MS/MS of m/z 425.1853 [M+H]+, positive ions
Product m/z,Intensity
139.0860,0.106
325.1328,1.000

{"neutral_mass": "424.1780", "formula": "C19H28N4O5S", "fragments": "325.1328 C14H21N4O3S+, 139.0860 C7H11N2O+", "smiles": "CN1c2ccccc2N(CCNC(=O)C2CCCN2C(=O)OC(C)(C)C)S1(=O)=O", "instrument": "Orbitrap ID-X", "collision_energy": "NCE 15"}
